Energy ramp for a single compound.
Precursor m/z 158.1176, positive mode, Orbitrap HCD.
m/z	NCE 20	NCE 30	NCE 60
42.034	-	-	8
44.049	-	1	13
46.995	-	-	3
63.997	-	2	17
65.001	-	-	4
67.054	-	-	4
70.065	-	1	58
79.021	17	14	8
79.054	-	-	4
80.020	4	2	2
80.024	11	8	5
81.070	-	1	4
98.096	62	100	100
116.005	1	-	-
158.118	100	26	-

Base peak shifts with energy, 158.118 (C8H16NO2+) first, then 98.096 (C6H12N+) at the top of the ramp.
Precursor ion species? [M+H]+. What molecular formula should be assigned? C8H15NO2. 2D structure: CN1CCCCC1CC(=O)O.
